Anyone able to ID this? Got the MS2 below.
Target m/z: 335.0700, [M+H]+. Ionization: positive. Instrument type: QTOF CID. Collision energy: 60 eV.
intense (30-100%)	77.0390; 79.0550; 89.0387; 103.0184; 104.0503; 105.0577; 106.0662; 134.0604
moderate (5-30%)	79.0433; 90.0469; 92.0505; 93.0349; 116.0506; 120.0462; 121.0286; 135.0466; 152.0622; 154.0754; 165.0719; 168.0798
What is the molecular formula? C15H14N2O5S. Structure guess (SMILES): NC(=O)c1cccc(CNS(=O)(=O)c2ccc(C(=O)O)cc2)c1.
